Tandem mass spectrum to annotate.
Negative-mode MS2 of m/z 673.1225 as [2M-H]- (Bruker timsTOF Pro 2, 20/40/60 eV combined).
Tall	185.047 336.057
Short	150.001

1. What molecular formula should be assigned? C16H11N5O2S
2. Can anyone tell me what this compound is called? 2-(furan-3-yl)-N-[3-(4H-1,2,4-triazol-3-yl)phenyl]-1,3-thiazole-4-carboxamide
3. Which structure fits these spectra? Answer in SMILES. O=C(Nc1cccc(-c2nnc[nH]2)c1)c1csc(-c2ccoc2)n1
